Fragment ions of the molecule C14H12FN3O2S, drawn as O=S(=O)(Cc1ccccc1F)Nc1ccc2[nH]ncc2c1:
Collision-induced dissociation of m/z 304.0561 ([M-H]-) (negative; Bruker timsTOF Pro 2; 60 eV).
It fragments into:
- BIG PEAKS [30-100%]: 102.0347, 104.0380, 130.0408, 131.0489
- MID-SIZE PEAKS [5-30%]: 103.0290
- SMALL PEAKS [0-5%]: 63.9626, 103.0310, 129.0342, 206.0729
